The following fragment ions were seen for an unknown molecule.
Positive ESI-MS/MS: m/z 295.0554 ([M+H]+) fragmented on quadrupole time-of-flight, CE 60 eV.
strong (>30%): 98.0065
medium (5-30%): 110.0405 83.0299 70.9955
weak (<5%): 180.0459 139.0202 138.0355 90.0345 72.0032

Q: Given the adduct [M+H]+, what is the neutral mass? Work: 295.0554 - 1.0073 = 294.0481 Da.
Q: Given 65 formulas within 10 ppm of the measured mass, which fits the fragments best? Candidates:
C10H12F2N2O4S -1.6 ppm, 100%
C13H11FN2O3S +2.3 ppm, 100%
C8H12ClFN6OS +5.2 ppm, 100%
Explained-intensity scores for C13H11FN2O3S and C10H12F2N2O4S are indistinguishable; the molecular formula is C13H11FN2O3S (+2.3 ppm, RDBE 9).
Breaking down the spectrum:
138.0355 C7H5FNO+, loss of C6H7NO2S
110.0405 C6H5FN+, loss of C7H7NO3S
98.0065 C4H4NS+, loss of C9H8FNO3
Explained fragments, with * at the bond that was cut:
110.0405 *Nc1ccc(F)c(*)c1
98.0065 *Cc1cncs1
The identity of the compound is CC(=O)Nc1ccc(F)c(C(=O)OCc2cncs2)c1, formula C13H11FN2O3S.
